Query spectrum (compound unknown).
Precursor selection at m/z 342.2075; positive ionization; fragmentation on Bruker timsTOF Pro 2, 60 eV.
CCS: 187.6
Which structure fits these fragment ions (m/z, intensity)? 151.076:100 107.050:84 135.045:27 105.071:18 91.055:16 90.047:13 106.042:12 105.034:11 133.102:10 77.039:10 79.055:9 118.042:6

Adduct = [M+H]+
Formula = C21H27NO3
Smiles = COc1ccc(CNC(=O)CC(C)(C)c2ccc(C)cc2)cc1OC
